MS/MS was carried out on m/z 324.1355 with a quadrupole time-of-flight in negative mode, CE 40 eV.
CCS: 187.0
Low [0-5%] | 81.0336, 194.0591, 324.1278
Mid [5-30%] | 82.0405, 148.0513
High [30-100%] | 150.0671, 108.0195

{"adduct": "[M-H]-", "formula": "C18H19N3O3", "smiles": "O=C(O)C1CC1C(=O)Nc1ccnn1C1CCCc2ccccc21", "name": "rac-(1R,2R)-2-{[1-(1,2,3,4-tetrahydronaphthalen-1-yl)-1H-pyrazol-5-yl]carbamoyl}cyclopropane-1-carboxylic acid"}
